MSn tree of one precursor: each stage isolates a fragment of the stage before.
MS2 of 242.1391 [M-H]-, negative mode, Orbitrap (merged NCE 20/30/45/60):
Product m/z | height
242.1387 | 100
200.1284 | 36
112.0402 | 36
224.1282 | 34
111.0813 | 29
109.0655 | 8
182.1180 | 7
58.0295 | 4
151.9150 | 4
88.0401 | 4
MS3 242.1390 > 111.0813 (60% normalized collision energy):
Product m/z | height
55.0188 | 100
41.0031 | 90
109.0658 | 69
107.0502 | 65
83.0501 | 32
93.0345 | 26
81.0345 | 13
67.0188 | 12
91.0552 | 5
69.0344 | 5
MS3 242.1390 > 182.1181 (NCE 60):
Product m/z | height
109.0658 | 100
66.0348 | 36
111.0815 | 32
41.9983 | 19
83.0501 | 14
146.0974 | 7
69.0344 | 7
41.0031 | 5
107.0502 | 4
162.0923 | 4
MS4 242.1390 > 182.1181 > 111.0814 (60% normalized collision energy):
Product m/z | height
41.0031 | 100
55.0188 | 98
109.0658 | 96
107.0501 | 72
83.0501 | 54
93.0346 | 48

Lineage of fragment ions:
C12H20NO4- -(C5H9NO3)-> C7H11O-
C12H20NO4- -(C2H4O2)-> C10H16NO2- -(C3H5NO)-> C7H11O-
FORMULA	C12H21NO4
SMILES	CC(=O)NC(C)C(=O)CCCCC(C)C(=O)O
